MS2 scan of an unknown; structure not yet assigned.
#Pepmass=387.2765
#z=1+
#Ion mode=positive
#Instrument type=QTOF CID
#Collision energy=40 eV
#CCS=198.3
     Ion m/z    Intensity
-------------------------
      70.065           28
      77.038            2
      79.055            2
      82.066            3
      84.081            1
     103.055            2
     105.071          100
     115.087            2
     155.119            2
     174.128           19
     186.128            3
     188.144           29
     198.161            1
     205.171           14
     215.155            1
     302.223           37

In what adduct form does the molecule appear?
[M+H]+
What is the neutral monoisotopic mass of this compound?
386.2682
Best-matching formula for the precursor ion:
C22H35N4O2+
Which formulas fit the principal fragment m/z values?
302.223 C18H28N3O+; 188.144 C13H18N+; 174.128 C12H16N+; 105.071 C8H9+; 70.065 C4H8N+
What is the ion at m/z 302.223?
C18H28N3O+
Which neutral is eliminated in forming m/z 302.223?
C4H7NO
Diagnostic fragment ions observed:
70.065 = pyrrolinium (proline/pyrrolidine immonium)
Proposed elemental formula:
C22H34N4O2
Rings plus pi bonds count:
8
Structural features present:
amide; tertiary amine; urea; benzene ring; piperidine; pyrrolidine
Identity:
(2S)-N2-{1-[(2-methylphenyl)methyl]piperidin-4-yl}-N1-(propan-2-yl)pyrrolidine-1,2-dicarboxamide
Which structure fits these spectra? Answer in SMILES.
Cc1ccccc1CN1CCC(NC(=O)C2CCCN2C(=O)NC(C)C)CC1
